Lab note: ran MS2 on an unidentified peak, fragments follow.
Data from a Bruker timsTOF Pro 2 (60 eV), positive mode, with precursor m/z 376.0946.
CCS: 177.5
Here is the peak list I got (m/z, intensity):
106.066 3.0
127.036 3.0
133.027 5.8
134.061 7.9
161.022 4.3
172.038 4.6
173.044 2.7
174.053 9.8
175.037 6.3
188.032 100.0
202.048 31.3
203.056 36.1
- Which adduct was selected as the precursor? [M+H]+
- Identify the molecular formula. C15H16F3N3O3S
- Which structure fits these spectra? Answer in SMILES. CC(C)n1cnc(S(=O)(=O)N2CCOc3ccc(C(F)(F)F)cc32)c1
